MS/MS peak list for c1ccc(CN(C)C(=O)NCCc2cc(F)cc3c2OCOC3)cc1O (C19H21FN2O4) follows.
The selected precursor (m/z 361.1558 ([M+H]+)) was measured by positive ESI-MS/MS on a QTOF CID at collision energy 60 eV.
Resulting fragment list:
S (> 30 %): 107.050
M (5–30 %): 77.039 79.055 103.055 123.061 151.056
